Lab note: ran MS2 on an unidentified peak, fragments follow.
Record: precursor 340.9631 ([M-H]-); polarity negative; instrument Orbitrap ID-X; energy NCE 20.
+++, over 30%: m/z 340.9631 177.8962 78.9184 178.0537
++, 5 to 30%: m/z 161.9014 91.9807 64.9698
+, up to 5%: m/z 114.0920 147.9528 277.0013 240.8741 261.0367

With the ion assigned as [M-H]-, the free molecule has mass 340.9631 + 1.0073 = 341.9704.
Elemental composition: C9H15BrN2O3S2, -1.1 ppm, RDBE 3.
Identify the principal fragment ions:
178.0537 C6H12NO3S-, loss of C3H2BrNS
161.9014 C3HBrNS-, loss of C6H13NO3S
114.0920 C6H12NO-, loss of C3H2BrNO2S2
91.9807 CH2NO2S-, loss of C8H12BrNOS
78.9184 Br-, loss of C9H14N2O3S2; bromide
64.9698 HO2S-, loss of C9H13BrN2OS
Verdict: s1ncc(Br)c1S(=O)(=O)NCC(O)CC(C)C (formula C9H15BrN2O3S2).
